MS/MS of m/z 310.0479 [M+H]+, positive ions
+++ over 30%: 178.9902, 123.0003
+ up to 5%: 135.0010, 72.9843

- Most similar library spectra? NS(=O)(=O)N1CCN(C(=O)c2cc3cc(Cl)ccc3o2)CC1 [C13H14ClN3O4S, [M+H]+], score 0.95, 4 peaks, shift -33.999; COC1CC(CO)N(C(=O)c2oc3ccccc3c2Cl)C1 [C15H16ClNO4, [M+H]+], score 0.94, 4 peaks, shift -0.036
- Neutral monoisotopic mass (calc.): 309.0404
- Elemental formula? C14H12ClNO5
- What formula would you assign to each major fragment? 178.9902 C9H4ClO2+; 123.0003 C7H4Cl+
- Rings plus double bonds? 9
- Annotated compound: 4-(5-chloro-1-benzofuran-2-carbonyl)morpholine-3-carboxylic acid
- Proposed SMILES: C1CN(C(=O)c2cc3cc(Cl)ccc3o2)C(C(=O)O)CO1
- MS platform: Bruker timsTOF Pro 2
- Collision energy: 60 eV
- Collision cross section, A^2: 168.2
